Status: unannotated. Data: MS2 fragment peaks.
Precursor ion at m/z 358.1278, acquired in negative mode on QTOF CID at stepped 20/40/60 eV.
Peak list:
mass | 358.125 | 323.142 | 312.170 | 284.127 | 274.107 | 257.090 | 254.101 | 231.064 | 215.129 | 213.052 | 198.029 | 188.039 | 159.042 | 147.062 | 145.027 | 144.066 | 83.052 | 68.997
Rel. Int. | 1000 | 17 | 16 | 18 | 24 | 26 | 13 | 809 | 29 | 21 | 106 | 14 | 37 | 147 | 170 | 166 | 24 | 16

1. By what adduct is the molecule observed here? [M-H]-
2. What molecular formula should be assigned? C17H20F3NO4
3. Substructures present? carboxylic acid, amide, benzene ring, morpholine, trifluoromethyl
4. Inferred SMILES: FC(F)(F)c1ccccc1C(C)CC(=O)N1CCOC(CC(=O)O)C1
